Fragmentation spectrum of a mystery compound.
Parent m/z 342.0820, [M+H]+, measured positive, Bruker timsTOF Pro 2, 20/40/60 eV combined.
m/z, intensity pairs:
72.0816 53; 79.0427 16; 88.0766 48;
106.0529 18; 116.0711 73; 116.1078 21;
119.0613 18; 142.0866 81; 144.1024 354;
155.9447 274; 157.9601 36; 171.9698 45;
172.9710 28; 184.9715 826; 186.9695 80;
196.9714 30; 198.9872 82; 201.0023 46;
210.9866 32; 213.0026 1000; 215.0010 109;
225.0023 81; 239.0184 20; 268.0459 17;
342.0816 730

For [M+H]+ the neutral molecule weighs 342.0820 - 1.0073 = 341.0747.
Elemental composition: C14H20BrN3O2, +2.4 ppm, RDBE 6.
Reading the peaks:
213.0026 C8H10BrN2+, loss of C6H11NO2
198.9872 C7H8BrN2+, loss of C7H13NO2
184.9715 C6H6BrN2+, loss of C8H15NO2
155.9447 C5H3BrN+, loss of C9H18N2O2
144.1024 C7H14NO2+, loss of C7H7BrN2
Bond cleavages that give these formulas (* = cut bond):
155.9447 *c1ccc(Br)cn1
The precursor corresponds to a C14H20BrN3O2 species with structure CCOC(=O)CN1CCCN(c2ccc(Br)cn2)CC1.
